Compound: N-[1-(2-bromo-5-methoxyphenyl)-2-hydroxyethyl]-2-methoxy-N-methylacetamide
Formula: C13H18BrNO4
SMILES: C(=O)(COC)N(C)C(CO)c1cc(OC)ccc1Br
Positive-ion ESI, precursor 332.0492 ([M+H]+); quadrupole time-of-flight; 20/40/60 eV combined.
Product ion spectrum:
ProductMz | rel. int. | Annotation
--- | --- | ---
332.0498 | 10 | C13H19BrNO4+
314.0391 | 13 | C13H17BrNO3+
286.0438 | 4 | C12H17BrNO2+
256.0340 | 3 | C11H15BrNO+
254.0182 | 6 | C11H13BrNO+
242.0182 | 6 | C10H13BrNO+
228.9868 | 33 | C9H10BrO2+
150.0684 | 37 | C9H10O2+
122.0731 | 84 | C8H10O+
121.0655 | 50 | C8H9O+
107.0496 | 18 | C7H7O+
104.0713 | 100 | C4H10NO2+
92.0622 | 9 | 
91.0547 | 19 | C7H7+
79.0558 | 5 | C6H7+
77.0396 | 7 | C6H5+
72.0452 | 5 | C3H6NO+
Collision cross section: 162.2
